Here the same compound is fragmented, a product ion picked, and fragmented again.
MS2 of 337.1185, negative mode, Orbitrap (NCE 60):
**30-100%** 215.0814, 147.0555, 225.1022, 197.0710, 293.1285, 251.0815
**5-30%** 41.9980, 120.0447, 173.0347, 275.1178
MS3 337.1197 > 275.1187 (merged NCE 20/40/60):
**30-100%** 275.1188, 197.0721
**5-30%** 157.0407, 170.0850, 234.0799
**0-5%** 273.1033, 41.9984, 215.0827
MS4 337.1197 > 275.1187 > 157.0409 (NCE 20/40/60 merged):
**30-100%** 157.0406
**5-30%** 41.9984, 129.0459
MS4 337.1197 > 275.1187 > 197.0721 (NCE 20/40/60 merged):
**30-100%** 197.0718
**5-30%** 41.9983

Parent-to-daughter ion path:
C19H17N2O4- -(CH2O3)-> C18H15N2O- -(C9H10)-> C9H5N2O-
C19H17N2O4- -(CH2O3)-> C18H15N2O- -(C6H6)-> C12H9N2O-
adduct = [M-H]-
formula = C19H18N2O4
smiles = Cc1ccc(NC(=O)c2ccccc2C(=O)O)cc1NC(=O)C1CC1
